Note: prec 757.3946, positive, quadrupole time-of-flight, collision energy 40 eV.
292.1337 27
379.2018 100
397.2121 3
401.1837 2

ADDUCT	[2M+H]+
FORMULA	C23H26N2O3
GROUPS	amide; benzene ring; morpholine
SMILES	Cc1c(NC(=O)C2(Cc3ccccc3)CC2)cccc1C(=O)N1CCOCC1
